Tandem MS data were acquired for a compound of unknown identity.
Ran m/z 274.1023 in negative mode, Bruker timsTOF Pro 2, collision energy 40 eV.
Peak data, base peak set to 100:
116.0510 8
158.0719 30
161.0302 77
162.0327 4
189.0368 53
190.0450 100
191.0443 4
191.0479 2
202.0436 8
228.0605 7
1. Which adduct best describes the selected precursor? [M-H]-
2. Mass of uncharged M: 275.1092
3. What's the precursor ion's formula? C14H16N3OS-
4. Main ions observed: 228.0605 C12H10N3S-; 202.0436 C10H8N3S-; 190.0450 C9H8N3S-; 158.0719 C9H8N3-
5. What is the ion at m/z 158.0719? C9H8N3-
6. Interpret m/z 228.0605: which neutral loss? C2H6O
7. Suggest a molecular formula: C14H17N3OS
8. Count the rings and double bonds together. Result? 8
9. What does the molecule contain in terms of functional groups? thioether, benzene ring
10. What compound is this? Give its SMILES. Cc1ccc(-c2nnc(SCC3CCCO3)[nH]2)cc1
